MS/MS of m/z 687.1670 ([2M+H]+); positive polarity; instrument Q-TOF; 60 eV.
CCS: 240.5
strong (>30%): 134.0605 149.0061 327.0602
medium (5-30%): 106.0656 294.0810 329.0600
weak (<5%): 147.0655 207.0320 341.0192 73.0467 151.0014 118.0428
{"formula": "C17H14FN3O2S", "fragments": "149.0061 C8H5OS+, 134.0605 C8H8NO+, 106.0656 C7H8N+", "smiles": "NC(=O)c1ccc(CSc2nnc(Cc3ccccc3F)o2)cc1"}
